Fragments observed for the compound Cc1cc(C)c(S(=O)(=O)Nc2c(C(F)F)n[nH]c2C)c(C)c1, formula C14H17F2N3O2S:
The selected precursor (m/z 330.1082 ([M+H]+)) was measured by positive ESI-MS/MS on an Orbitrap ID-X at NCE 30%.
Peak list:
106.033;100 139.057;27(C8H11S+) 146.052;40(C5H6F2N3+) 147.060;89 167.052;14(C9H11OS+) 185.063;18(C9H13O2S+) 226.134;78 330.109;18(C14H18F2N3O2S+)
